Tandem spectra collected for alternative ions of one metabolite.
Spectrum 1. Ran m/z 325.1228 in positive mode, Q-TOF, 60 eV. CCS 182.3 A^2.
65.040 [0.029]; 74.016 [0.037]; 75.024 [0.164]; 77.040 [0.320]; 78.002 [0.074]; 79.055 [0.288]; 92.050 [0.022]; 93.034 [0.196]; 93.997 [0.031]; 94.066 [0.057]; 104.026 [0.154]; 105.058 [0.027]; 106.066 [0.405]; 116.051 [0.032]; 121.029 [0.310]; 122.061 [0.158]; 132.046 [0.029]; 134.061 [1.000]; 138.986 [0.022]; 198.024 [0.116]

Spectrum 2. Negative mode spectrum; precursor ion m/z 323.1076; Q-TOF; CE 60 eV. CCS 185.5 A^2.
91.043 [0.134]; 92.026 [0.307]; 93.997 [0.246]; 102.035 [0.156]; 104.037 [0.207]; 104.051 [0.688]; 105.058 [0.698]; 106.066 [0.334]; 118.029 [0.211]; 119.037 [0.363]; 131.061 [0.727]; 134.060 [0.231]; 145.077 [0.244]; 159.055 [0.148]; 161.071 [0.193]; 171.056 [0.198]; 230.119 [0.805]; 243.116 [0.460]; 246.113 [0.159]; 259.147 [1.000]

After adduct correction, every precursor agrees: 324.1155 from 325.1228 as [M+H]+; 324.1149 from 323.1076 as [M-H]-.
So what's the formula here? C15H20N2O4S. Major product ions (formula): from the [M+H]+ precursor, 134.061 C8H8NO+, 121.029 C7H5O2+, 106.066 C7H8N+, 79.055 C6H7+, 77.040 C6H5+. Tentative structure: CNS(=O)(=O)c1ccc(C(=O)N2CCC3(CCOC3)C2)cc1.
